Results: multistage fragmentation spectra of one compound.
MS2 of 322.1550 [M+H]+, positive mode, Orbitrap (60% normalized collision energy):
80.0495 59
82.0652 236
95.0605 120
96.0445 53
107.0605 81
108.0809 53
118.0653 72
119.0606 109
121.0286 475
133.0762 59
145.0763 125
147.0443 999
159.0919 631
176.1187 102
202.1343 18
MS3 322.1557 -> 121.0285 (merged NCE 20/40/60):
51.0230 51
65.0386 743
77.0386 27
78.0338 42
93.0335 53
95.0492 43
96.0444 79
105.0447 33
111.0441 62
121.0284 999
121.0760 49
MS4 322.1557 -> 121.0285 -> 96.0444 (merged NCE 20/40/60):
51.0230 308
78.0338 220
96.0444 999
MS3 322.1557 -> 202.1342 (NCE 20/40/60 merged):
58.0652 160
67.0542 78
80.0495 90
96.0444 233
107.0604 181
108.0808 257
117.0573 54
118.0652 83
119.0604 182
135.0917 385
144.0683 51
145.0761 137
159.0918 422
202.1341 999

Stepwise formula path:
C19H20N3O2+ -(C12H15N3)-> C7H5O2+
C19H20N3O2+ -(C7H4O2)-> C12H16N3+
1. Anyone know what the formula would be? C19H19N3O2
2. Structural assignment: C(=CN1CC2CC1CN2c1ccccn1)C(=O)c1ccccc1O
3. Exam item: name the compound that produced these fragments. 1-(2-hydroxyphenyl)-3-[5-(pyridin-2-yl)-2,5-diazabicyclo[2.2.1]heptan-2-yl]prop-2-en-1-one
